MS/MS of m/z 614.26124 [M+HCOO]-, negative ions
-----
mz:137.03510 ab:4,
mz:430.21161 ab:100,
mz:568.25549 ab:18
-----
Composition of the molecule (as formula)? C32H35N5O5
Library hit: ML-18
Identify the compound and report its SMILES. C(=O)(Nc1ccc([N+](=O)[O-])cc1)NC(Cc1c[nH]c2ccccc12)C(=O)NCC1(c2ccc(OC)cc2)CCCCC1
Instrument: Orbitrap ID-X
Energy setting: NCE 15
